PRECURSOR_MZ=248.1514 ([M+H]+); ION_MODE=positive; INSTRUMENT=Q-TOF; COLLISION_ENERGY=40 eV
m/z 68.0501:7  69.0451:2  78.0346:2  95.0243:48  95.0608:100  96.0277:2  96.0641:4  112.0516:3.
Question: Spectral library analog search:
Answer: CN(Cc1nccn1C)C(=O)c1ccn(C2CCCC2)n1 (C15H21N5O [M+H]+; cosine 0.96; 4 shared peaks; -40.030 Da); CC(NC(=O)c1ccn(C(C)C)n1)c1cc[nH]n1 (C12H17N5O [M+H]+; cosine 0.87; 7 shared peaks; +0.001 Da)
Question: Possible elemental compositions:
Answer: C9H18FN5O2 (-1.3 ppm), C12H17N5O (+3.3 ppm), C12H25NS2 (+5.2 ppm); 7 CHNOPSFCl formulas within 10 ppm
Question: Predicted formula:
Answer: C12H17N5O
Question: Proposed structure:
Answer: CC(NC(=O)c1ccnn1C(C)C)c1cn[nH]c1
